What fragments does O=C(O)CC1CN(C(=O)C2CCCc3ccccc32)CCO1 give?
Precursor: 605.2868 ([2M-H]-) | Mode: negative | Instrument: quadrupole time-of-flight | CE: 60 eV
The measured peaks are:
{"data": [[144.0669, 999, "C6H10NO3-"], [175.0752, 297, "C11H11O2-"], [131.0875, 273, "C10H11-"], [302.1435, 174], [100.0752, 61, "C5H10NO-"], [258.1496, 53, "C16H20NO2-"]]}
Collision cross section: 238.5
